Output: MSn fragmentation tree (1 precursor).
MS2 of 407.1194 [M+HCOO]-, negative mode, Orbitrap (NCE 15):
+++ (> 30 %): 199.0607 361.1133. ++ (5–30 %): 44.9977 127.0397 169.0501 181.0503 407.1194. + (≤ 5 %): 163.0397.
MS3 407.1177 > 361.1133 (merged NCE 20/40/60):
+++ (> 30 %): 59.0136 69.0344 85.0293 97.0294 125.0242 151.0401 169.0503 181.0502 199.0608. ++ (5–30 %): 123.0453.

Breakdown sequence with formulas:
C16H23O12- -(CH2O2)-> C15H21O10-
Proposed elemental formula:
C15H22O10
Write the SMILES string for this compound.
OCC1OC(OC2OC=CC3C(O)C4OC4(CO)C23)C(O)C(O)C1O
Structure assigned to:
Catalpol
Name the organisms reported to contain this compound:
Rehmannia glutinosa, Argylia radiata, Veronica austriaca and 125 more
